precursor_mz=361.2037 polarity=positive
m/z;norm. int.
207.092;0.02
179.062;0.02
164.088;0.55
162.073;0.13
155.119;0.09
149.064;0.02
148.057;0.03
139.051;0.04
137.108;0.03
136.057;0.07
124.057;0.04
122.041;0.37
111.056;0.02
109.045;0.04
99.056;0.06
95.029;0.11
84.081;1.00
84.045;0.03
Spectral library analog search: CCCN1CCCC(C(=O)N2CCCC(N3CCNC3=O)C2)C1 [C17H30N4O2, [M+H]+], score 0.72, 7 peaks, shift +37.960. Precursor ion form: [M+H]+. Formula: C19H25FN4O2. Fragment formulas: 164.088 C10H11FN+; 122.041 C7H5FN+; 84.081 C5H10N+. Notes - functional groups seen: lactam; aniline nitrogen; urea; benzene ring; pyrrolidine; aryl fluoride. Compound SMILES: O=C(NC1CCN(c2ccc(F)cc2)C1)NC1CCN(C2CCC2)C1=O. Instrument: Bruker timsTOF Pro 2. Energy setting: 60 eV. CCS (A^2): 191.6.
